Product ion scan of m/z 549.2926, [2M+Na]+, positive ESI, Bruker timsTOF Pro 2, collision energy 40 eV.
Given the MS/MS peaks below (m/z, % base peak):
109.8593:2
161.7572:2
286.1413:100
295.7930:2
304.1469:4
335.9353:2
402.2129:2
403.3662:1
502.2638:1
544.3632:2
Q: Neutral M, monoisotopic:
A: 263.1521
Q: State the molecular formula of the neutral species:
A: C15H21NO3
Q: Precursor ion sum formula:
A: C30H42N2NaO6+
Q: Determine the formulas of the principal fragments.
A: 286.1413 C15H21NNaO3+
